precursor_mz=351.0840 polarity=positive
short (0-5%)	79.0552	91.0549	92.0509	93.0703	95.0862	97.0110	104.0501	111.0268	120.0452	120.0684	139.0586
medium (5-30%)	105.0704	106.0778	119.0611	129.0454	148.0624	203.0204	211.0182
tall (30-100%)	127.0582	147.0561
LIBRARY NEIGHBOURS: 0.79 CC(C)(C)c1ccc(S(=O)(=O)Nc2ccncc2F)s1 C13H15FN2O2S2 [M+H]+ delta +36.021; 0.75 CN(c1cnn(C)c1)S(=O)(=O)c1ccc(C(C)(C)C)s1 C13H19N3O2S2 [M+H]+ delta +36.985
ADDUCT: [M+H]+
FORMULA: C16H18N2O3S2
DIAGNOSTIC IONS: 91.0549 = benzyl/tropylium
RDBE: 9
SMILES: CC(C)(C)c1ccc(S(=O)(=O)Nc2cccc3c2C(=O)NC3)s1
INSTRUMENT: Bruker timsTOF Pro 2
COLLISION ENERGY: 40 eV
CCS: 178.1
